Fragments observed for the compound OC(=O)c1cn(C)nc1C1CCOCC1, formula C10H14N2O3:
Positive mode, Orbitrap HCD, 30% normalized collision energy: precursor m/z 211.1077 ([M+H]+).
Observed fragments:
peak_mz, RA, assignment
147.0917, 100, C9H11N2+
175.0867, 47, C10H11N2O+
193.0973, 45, C10H13N2O2+
165.1023, 32, C9H13N2O+
163.0866, 22, C9H11N2O+
137.1074, 15, C8H13N2+
106.0651, 14, C7H8N+
149.0710, 13, C8H9N2O+
133.0761, 9, C8H9N2+
135.0917, 8, C8H11N2+
139.0503, 7, C6H7N2O2+
149.1073, 6, C9H13N2+
151.0867, 6, C8H11N2O+
95.0604, 5, C5H7N2+
121.0760, 4, C7H9N2+
123.0553, 4, C6H7N2O+
